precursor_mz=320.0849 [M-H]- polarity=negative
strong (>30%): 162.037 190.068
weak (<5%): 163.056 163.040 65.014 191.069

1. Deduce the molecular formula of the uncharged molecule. C15H13F2N3O3
2. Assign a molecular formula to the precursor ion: C15H12F2N3O3-
3. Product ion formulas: 190.068 C11H9FNO-; 162.037 C9H5FNO-
4. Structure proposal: O=C(O)c1cc(NC(=O)C2(c3c(F)cccc3F)CCC2)n[nH]1
5. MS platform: Bruker timsTOF Pro 2
6. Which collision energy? 40 eV
7. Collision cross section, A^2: 258.4
